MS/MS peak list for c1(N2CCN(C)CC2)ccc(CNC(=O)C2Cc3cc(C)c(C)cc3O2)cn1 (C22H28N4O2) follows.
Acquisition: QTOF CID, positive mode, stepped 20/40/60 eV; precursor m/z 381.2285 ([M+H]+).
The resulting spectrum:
381.2296  100
324.1715  92
190.1342  31
176.0823  25
133.0764  22
134.0839  20
160.0897  11
106.0655  8
150.1030  6
161.0983  6
350.1874  5
119.0860  5
147.0847  4
148.0883  4
121.0747  3
